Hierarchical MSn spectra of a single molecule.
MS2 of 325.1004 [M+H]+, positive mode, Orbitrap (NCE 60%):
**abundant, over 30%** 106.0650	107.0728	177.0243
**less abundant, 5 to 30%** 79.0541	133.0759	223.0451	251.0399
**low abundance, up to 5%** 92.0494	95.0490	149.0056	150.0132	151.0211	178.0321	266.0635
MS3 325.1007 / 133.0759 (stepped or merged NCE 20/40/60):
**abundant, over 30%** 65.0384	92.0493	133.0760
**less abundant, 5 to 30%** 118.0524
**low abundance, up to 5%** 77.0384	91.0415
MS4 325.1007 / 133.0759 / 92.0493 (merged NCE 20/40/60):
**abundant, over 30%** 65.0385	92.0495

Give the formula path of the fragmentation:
C18H17N2O2S+, minus C10H8O2S gives C8H9N2+, minus C2H3N gives C6H6N+
formula	C18H16N2O2S
smiles	N(=Cc1sc2ccccc2c1OC(C)=O)N(C)c1ccccc1
